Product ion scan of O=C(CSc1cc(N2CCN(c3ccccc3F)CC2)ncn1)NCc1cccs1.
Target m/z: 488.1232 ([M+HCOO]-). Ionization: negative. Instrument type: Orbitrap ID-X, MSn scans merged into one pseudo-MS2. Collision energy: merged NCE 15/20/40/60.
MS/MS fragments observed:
peak_mz, relative abundance, Ion
44.9976, 82, 
72.9752, 14, C2HOS-
82.9959, 64, C4H3S-
110.0411, 37, C6H5FN-
124.0099, 42, 
139.0333, 32, 
150.0130, 12, C6H4N3S-
151.0208, 11, 
152.0287, 13, C6H6N3S-
166.0442, 98, C7H8N3S-
273.1153, 19, 
283.1020, 17, C15H15N4S-
289.0925, 39, C14H14FN4S-
303.1081, 100, C15H16FN4S-
368.1342, 19, 
442.1176, 93, C21H21FN5OS2-
